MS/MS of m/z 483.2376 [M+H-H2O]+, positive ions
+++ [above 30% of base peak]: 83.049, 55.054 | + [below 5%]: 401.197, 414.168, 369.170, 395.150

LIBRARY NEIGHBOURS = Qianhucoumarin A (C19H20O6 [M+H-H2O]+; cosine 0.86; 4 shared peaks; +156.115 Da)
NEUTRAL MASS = 500.2410
FORMULA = C28H36O8
FRAGMENTS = 83.049 C5H7O+, 55.054 C4H7+
NP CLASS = Shikimates and Phenylpropanoids > Lignans
SMILES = CC=C(C)C(=O)Oc1c(OC)c(OC)cc2c1-c1c(cc(OC)c(OC)c1OC)CC(C)(O)C(C)C2
MAIN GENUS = Schisandra
INSTRUMENT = Orbitrap ID-X
COLLISION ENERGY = NCE 30%
